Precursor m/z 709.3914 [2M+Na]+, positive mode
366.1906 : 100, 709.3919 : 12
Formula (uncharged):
C18H25N5O2
Annotate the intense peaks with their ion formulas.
366.1906 C18H25N5NaO2+
Which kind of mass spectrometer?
Bruker timsTOF Pro 2
Which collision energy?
20 eV
Collision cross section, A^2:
272.7
